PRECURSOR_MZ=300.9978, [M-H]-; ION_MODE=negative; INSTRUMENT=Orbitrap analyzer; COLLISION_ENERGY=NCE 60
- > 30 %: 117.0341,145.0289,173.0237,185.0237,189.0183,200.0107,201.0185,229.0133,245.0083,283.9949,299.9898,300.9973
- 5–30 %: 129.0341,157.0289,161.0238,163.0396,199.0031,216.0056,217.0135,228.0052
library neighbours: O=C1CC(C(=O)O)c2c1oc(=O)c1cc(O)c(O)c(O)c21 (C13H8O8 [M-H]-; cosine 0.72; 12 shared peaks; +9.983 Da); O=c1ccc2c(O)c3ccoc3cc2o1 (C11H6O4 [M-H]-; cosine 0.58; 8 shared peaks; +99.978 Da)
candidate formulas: C15H5ClF2N2O (-2.6 ppm), C14H6O8 (-3.9 ppm), C12H5F3O6 (+4.2 ppm); 39 CHNOPSFCl formulas within 5 ppm
formula: C14H6O8
fragments: 283.9949 C14H4O7-
np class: Shikimates and Phenylpropanoids / Phenolic acids (C6-C1)
smiles: O=c1oc2c(O)c(O)cc3c(=O)oc4c(O)c(O)cc1c4c23
name: ellagic acid
reported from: Punica granatum, Rubus idaeus, Vitis vinifera and 169 more
